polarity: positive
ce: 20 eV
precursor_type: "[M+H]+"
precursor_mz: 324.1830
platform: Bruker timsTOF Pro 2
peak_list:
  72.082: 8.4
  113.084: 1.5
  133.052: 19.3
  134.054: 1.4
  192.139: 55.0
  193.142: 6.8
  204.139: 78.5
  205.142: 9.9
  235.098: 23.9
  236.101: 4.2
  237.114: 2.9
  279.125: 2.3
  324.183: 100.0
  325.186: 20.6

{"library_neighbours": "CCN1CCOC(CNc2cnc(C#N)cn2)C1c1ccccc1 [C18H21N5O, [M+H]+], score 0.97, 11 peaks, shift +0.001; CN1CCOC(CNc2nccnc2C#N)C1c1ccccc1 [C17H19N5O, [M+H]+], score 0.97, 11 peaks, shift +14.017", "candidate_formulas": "C18H21N5O (+3.4 ppm), C13H27FN3O3P (-5.2 ppm), C10H25N7O3S (+5.5 ppm); 20 CHNOPSFCl formulas within 10 ppm", "formula": "C18H21N5O", "rdbe": "11", "groups": "tertiary amine; nitrile; benzene ring; morpholine", "smiles": "CCN1CCOC(CNc2nccnc2C#N)C1c1ccccc1"}
